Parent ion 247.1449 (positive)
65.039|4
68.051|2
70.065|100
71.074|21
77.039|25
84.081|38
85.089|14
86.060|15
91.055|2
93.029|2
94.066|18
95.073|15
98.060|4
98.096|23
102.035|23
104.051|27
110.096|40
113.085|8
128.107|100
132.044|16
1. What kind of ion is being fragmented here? [M+H]+
2. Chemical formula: C14H18N2O2
3. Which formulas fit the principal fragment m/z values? 128.107 C7H14NO+, 110.096 C7H12N+, 104.051 C7H6N+, 102.035 C7H4N+, 98.096 C6H12N+, 84.081 C5H10N+, 77.039 C6H5+, 70.065 C4H8N+
4. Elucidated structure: n1c(CN2CC(C)OCC2C)oc2ccccc12
5. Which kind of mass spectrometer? Bruker timsTOF Pro 2
6. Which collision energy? 60 eV
7. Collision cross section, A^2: 156.2
